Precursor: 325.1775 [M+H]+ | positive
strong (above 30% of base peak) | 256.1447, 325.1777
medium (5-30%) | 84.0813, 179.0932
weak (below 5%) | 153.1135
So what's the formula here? C17H20N6O
Which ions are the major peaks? 256.1447 C15H18N3O+, 179.0932 C8H11N4O+, 84.0813 C5H10N+
Which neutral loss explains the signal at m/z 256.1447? C2H3N3
RDBE: 11
Present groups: nitrile; urea; benzene ring; piperidine
Can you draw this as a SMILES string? C(Cc1cccc(C#N)c1)NC(=O)N1CCCC(n2cncn2)C1
Instrument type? Bruker timsTOF Pro 2
CE: 20 eV
Collision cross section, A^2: 171.2
